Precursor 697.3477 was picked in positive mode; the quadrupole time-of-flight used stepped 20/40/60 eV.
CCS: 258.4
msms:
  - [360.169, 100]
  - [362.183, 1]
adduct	[2M+Na]+
neutral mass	337.1790
formula	C20H23N3O2
fragments	360.169 C20H23N3NaO2+
